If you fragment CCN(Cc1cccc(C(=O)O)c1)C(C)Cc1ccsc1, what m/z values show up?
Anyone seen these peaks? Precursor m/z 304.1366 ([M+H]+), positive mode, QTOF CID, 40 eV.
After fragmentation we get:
79.055 2
91.055 3
97.011 100
107.050 2
125.043 17
135.045 72
206.118 6
